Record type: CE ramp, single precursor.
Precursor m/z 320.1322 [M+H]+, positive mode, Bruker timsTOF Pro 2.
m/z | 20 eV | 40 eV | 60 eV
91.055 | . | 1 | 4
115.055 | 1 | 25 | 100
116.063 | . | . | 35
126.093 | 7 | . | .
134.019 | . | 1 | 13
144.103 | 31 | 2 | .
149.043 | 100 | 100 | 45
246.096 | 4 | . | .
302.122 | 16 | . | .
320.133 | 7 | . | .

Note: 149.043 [C9H9S+] is the top peak at low CE, replaced by 115.055 [C9H7+] once the energy is high.
Question: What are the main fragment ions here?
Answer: 302.122 C17H20NO2S+, 149.043 C9H9S+, 144.103 C7H14NO2+, 134.019 C8H6S+, 116.063 C9H8+, 115.055 C9H7+
Question: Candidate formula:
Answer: C17H21NO3S
Question: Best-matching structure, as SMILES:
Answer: c12ccccc1CCSC2C(=O)N(CC(C)C(=O)O)C1CC1
